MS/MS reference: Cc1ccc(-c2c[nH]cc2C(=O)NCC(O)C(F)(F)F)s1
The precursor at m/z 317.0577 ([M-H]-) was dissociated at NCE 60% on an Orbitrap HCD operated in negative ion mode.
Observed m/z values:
strong (>30%): 162.038
medium (5-30%): 44.998 66.034 68.995 104.050 187.033
weak (<5%): 41.998 84.008 128.050 161.030
